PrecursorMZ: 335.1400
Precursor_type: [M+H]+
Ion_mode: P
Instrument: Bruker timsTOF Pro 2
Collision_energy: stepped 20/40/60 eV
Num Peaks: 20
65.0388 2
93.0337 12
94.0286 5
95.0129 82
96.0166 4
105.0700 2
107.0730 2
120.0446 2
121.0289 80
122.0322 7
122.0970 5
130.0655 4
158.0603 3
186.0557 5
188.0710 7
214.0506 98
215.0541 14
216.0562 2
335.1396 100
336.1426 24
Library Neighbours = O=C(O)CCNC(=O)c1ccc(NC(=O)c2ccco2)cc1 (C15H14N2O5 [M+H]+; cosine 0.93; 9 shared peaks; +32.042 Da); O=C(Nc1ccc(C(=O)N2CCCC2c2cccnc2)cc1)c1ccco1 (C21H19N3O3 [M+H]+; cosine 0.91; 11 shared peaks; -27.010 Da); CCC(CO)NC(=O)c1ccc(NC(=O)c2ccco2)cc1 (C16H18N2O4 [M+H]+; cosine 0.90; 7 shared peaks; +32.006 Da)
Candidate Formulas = C13H23F4O3P (+1.9 ppm), C19H23ClO3 (-2.5 ppm), C20H18N2O3 (+2.9 ppm); 65 CHNOPSFCl formulas within 10 ppm
Formula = C20H18N2O3
Smiles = C(=O)(Nc1cc(C)ccc1C)c1ccc(NC(=O)c2ccco2)cc1
